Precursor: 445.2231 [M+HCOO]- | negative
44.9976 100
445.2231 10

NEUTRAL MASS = 400.2250
FORMULA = C24H32O5
CLASS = Phenylpropanoids and polyketides / Coumarins and derivatives
NP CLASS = Shikimates and Phenylpropanoids / Coumarins / Simple coumarins
GROUPS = alcohol, benzene ring
SMILES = c12cc(OCC3C(C)(O)CCC4C(C)(C)C(O)CCC34C)ccc1ccc(=O)o2
NAME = 7-[(2,6-dihydroxy-2,5,5,8a-tetramethyl-3,4,4a,6,7,8-hexahydro-1H-naphthalen-1-yl)methoxy]chromen-2-one
INSTRUMENT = Orbitrap ID-X
COLLISION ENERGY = 15% (normalized)
